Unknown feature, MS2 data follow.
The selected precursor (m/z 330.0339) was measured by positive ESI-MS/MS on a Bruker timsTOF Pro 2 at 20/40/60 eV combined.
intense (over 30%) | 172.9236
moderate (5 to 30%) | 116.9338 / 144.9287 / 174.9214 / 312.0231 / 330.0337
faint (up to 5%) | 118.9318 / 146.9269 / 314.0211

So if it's [M+H]+, the molecule itself is 330.0339 - 1.0073 = 329.0266 Da.
Elemental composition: C13H16BrNO4, +1.1 ppm, RDBE 6.
Which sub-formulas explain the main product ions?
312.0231 C13H15BrNO3+, loss of water (H2O)
172.9236 C5H2BrO2+, loss of C8H15NO2
144.9287 C4H2BrO+, loss of C9H15NO3
116.9338 C3H2Br+, loss of C10H15NO4
Substructures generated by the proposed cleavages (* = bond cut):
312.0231 *C(=O)CC1CCCN(C(=O)c2coc(Br)c2)CC1
172.9236 *C(=O)c1coc(Br)c1
144.9287 *c1coc(Br)c1
The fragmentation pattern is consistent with O=C(O)CC1CCCN(C(=O)c2coc(Br)c2)CC1, formula C13H16BrNO4.
